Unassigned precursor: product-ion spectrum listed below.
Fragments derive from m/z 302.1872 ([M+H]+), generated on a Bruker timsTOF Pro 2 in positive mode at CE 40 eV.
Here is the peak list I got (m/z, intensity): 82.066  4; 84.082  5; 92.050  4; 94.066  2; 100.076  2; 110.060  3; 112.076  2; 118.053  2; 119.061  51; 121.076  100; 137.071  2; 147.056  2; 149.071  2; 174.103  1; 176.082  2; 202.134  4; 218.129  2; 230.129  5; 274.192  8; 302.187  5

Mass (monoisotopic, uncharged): 301.1790. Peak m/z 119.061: C7H7N2+. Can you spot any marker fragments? 84.082 = tetrahydropyridinium (piperidine type). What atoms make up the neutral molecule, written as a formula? C17H23N3O2. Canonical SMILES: O=C(c1ccnc(C2CC2)n1)N1CCCC(OCC2CC2)C1.
